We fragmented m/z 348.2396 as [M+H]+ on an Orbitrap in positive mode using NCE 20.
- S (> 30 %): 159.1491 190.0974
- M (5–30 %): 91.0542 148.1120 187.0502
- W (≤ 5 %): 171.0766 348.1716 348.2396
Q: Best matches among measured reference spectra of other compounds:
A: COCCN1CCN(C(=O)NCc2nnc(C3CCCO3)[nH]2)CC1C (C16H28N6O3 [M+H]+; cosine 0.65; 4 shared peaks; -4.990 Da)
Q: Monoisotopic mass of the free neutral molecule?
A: 347.2321
Q: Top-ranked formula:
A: C18H29N5O2
Q: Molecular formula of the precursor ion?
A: C18H30N5O2+
Q: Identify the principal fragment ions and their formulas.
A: 190.0974 C10H12N3O+; 159.1491 C8H19N2O+
Q: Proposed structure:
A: CC(C)(O)CN1CCN(C(=O)Nc2cccnc2N2CCCC2)CC1
